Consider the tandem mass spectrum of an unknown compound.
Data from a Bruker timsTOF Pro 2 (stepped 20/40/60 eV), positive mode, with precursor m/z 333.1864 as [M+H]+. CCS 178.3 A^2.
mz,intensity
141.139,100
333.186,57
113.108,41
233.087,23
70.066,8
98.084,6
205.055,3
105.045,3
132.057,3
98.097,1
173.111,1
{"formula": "C16H24N6S", "smiles": "CN1CCN(CCCSc2nnc(-c3ccccn3)n2C)CC1", "name": "1-methyl-4-(3-{[4-methyl-5-(pyridin-2-yl)-4H-1,2,4-triazol-3-yl]sulfanyl}propyl)piperazine"}
